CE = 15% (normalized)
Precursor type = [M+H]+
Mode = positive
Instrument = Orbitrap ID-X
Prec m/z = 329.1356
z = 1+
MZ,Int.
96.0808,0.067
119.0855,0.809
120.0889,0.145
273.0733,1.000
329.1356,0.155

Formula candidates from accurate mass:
C15H16N6O3 (-0.2 ppm), C17H19F3O3 (-0.9 ppm), C11H20F3N4O2P (+2.2 ppm), C9H22Cl2N8O (-3.2 ppm), C13H29O3PS2 (-3.8 ppm); 30 CHNOPSFCl formulas within 5 ppm
What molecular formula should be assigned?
C15H16N6O3
Note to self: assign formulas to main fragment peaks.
273.0733 C11H9N6O3+
From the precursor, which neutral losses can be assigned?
C4H8 (butene) to 273.0733
What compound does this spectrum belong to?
IOX4
Canonical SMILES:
CC(C)(C)OC(=O)c1ccc(-n2[nH]cc(-n3ccnn3)c2=O)nc1
